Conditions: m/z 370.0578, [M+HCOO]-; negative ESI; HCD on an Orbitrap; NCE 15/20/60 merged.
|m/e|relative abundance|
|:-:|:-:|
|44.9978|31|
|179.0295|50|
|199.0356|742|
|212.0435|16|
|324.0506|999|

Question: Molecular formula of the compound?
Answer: C15H11ClF3N3
Question: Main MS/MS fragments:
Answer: 324.0506 C15H10ClF3N3-
Question: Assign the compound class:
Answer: Organoheterocyclic compounds / Benzimidazoles
Question: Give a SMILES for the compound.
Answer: Nc1nc2cc(C(F)(F)F)ccc2n1Cc1ccc(Cl)cc1
